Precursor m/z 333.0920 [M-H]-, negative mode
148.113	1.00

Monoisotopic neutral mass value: 334.0987. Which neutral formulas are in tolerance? C16H18N2O4S (+1.6 ppm), C14H20F2N2OS2 (+2.3 ppm), C13H16F6O3 (-3.3 ppm), C14H15FN6OS (-5.8 ppm); 87 CHNOPSFCl formulas within 10 ppm. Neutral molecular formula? C16H18N2O4S. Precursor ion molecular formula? C16H17N2O4S-. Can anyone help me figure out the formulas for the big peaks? 148.113 C10H14N-. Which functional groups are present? carboxylic acid, aniline nitrogen, sulfonamide, benzene ring, pyridine. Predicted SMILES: CC(C)c1cccc(N(C)S(=O)(=O)c2cc(C(=O)O)ccn2)c1. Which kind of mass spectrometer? Bruker timsTOF Pro 2. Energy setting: 40 eV. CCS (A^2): 177.7.
